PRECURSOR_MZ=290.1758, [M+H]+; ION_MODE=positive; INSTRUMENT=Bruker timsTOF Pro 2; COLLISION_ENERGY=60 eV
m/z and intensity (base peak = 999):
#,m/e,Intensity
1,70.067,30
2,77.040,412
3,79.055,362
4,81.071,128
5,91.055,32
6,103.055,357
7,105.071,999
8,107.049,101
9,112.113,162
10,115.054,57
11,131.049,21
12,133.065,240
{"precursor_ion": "C17H24NO3+", "formula": "C17H23NO3", "groups": "amide; alcohol; benzene ring", "smiles": "CN(CC1(O)CCCC1)C(=O)C1CCc2ccccc2O1"}
